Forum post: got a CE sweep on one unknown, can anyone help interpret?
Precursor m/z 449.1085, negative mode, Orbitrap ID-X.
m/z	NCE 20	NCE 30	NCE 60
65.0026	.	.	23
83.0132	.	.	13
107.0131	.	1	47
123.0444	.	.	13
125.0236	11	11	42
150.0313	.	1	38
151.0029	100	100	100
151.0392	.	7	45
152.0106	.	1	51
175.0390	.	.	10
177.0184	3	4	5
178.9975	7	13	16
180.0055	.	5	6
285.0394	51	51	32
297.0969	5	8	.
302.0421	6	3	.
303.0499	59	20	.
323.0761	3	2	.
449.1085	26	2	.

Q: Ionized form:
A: [M-H]-
Q: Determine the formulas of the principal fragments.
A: 303.0499 C15H11O7-; 285.0394 C15H9O6-; 178.9975 C8H3O5-; 152.0106 C7H4O4-; 151.0392 C8H7O3-; 151.0029 C7H3O4-; 150.0313 C8H6O3-; 125.0236 C6H5O3-
Q: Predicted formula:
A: C21H22O11
Q: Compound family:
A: Phenylpropanoids and polyketides > Flavonoids > Flavonoid glycosides
Q: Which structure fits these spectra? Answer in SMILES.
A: CC1OC(OC2C(=O)c3c(O)cc(O)cc3OC2c2ccc(O)c(O)c2)C(O)C(O)C1O
Q: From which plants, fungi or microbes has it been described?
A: Smilax glabra, Vitis vinifera, among others
